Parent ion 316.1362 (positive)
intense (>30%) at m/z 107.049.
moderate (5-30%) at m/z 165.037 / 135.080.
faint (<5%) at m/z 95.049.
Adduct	[M+H]+
Formula	C18H21NO2S
Precursor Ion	C18H22NO2S+
Smiles	s1c(C(=O)NCc2ccc(OCC)cc2)cc2c1CCCC2
Instrument	Orbitrap ID-X
Collision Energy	NCE 60
